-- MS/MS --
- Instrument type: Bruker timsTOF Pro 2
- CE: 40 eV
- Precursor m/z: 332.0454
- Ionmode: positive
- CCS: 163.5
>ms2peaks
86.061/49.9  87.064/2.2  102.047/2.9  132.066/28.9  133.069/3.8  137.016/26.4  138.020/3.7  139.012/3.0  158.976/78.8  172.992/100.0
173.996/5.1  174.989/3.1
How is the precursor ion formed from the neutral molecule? [M+H]+. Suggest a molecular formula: C14H15Cl2NO4. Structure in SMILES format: O=C(O)C1CN(C(=O)CCc2ccc(Cl)cc2Cl)CCO1.
